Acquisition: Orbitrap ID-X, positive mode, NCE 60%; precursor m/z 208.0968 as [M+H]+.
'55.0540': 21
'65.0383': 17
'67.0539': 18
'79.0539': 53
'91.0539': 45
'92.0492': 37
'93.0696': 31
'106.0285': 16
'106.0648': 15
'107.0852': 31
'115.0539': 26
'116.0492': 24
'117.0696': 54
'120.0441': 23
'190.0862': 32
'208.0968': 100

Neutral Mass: 207.0895
Formula: C11H13NO3
Fragments: 190.0862 C11H12NO2+, 120.0441 C7H6NO+, 116.0492 C8H6N+, 106.0648 C7H8N+, 106.0285 C6H4NO+, 92.0492 C6H6N+, 67.0539 C5H7+, 55.0540 C4H7+
Neutral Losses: H2O (water) to 190.0862
Smiles: c1(=O)[nH]c2c(cc1C(=O)O)CCCCC2
